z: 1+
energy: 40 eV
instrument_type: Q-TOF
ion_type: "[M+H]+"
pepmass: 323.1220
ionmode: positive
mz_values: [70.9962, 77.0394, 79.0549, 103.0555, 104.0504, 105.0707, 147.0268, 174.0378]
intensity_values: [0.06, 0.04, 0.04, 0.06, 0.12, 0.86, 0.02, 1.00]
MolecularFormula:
C19H18N2OS
Canonical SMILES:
CC(C(=O)NCc1csc(-c2ccccc2)n1)c1ccccc1
Known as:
2-phenyl-N-[(2-phenyl-1,3-thiazol-4-yl)methyl]propanamide
